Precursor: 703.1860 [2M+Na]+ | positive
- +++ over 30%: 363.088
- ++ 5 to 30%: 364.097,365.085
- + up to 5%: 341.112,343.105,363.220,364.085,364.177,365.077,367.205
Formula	C16H18ClFN2O3
Rdbe	8
Instrument	Bruker timsTOF Pro 2
Collision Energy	20 eV
Ccs	293.4
